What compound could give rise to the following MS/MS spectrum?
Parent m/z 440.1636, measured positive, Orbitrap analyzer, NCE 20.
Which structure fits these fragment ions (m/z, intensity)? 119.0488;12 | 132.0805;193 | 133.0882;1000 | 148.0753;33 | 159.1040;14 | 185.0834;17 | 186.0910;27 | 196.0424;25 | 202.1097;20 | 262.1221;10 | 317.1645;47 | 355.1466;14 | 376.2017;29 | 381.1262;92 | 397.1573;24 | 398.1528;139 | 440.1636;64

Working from [M+H]+: M = 440.1636 - 1.0073 = 439.1563 Da.
105 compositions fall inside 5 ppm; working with C23H25N3O4S (-0.6 ppm; RDBE 13).
Fragment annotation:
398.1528 C21H24N3O3S+, loss of ketene (C2H2O)
381.1262 C21H21N2O3S+, loss of C2H5NO
133.0882 C9H11N+, loss of C14H15N2O4S
132.0805 C9H10N+, loss of C14H16N2O4S
Annotation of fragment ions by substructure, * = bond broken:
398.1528 *Nc1onc(CC)c1-c1ccc(C)c(S(=O)(=O)N2CCCc3ccccc32)c1
381.1262 *c1onc(CC)c1-c1ccc(C)c(S(=O)(=O)N2CCCc3ccccc32)c1
133.0882 *N1CCCc2ccccc21
132.0805 *N1CCCc2ccccc21
Solution: N-{3-ETHYL-4-[4-METHYL-3-(1,2,3,4-TETRAHYDROQUINOLINE-1-SULFONYL)PHENYL]-1,2-OXAZOL-5-YL}ACETAMIDE (C23H25N3O4S), SMILES CCc1noc(NC(C)=O)c1-c1ccc(C)c(S(=O)(=O)N2CCCc3ccccc32)c1.
